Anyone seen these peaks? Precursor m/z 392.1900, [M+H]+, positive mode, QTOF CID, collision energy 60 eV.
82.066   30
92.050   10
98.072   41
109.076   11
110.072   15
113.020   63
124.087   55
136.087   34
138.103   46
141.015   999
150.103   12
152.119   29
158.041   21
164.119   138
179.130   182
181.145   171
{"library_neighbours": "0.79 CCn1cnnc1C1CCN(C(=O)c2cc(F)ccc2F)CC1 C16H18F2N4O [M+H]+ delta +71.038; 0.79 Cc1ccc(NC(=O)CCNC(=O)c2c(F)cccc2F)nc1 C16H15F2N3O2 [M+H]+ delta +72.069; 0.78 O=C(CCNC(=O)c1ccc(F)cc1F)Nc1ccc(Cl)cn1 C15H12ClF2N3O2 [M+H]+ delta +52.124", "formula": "C19H23F2N5O2", "fragments": "181.145 C9H17N4+, 179.130 C9H15N4+, 164.119 C9H14N3+, 141.015 C7H3F2O+, 113.020 C6H3F2+", "name": "N-{3-[4-(5-ethyl-1H-1,2,4-triazol-3-yl)piperidin-1-yl]-3-oxopropyl}-2,4-difluorobenzamide", "smiles": "CCc1nc(C2CCN(C(=O)CCNC(=O)c3ccc(F)cc3F)CC2)n[nH]1"}
